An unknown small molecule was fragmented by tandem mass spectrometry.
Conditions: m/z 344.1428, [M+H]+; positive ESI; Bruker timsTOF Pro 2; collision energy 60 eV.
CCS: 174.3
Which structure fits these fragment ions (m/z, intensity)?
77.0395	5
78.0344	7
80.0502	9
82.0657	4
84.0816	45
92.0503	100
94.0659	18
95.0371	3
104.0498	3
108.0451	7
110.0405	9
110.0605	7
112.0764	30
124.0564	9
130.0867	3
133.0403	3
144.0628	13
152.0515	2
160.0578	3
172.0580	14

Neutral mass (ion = [M+H]+): 344.1428 - 1.0073 = 343.1355 Da.
Elemental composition C15H19F2N3O4 (+3.4 ppm, RDBE 7), picked from 57 formulas within 10 ppm.
Key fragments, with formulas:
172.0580 C8H8F2NO+, loss of C7H12N2O3
144.0628 C7H8F2N+, loss of C8H12N2O4
112.0764 C6H10NO+, loss of C9H10F2N2O3
110.0405 C6H5FN+, loss of C9H15FN2O4
84.0816 C5H10N+, loss of C10H10F2N2O4; tetrahydropyridinium (piperidine type)
The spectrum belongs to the C15H19F2N3O4 compound c1ccc(CNC(=O)N2CCC(C(=O)O)CC2)c(OCC(F)F)n1.
